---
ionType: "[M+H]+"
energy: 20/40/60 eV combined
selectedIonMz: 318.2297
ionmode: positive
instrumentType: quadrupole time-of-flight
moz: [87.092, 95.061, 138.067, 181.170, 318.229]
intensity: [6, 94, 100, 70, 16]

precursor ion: C17H28N5O+
fragments: 181.170 C11H21N2+; 138.067 C6H8N3O+; 95.061 C5H7N2+; 87.092 C4H11N2+
formula: C17H27N5O
smiles: Cn1ccnc1CNC(=O)N1CCN(C2CC3CCC2C3)CC1
